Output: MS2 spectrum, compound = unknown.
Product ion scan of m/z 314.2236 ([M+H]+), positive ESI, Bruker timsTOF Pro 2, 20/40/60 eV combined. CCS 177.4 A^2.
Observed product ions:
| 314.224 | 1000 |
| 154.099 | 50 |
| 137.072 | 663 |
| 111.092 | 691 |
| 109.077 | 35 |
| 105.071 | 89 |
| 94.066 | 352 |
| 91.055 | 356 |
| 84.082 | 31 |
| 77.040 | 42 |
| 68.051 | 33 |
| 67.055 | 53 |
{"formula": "C19H27N3O", "smiles": "CC(C)C(CNC(=O)N1CCC(C#N)CC1)Cc1ccccc1"}
